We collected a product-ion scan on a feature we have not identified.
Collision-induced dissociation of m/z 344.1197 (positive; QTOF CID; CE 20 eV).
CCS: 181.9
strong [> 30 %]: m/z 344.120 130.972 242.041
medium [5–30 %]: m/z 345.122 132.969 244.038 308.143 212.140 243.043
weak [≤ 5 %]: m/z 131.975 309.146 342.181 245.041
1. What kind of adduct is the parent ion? [M+H]+
2. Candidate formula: C15H22ClN3O2S
3. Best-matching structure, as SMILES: CC(=O)NCCNC(=O)C1CCN(Cc2ccc(Cl)s2)CC1
